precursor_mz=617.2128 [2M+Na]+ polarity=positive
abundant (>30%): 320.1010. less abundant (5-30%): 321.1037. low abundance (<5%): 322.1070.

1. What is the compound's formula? C16H15N3O3
2. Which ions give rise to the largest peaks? 320.1010 C16H15N3NaO3+
3. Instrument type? Bruker timsTOF Pro 2
4. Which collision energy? stepped 20/40/60 eV
5. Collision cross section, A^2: 244.0
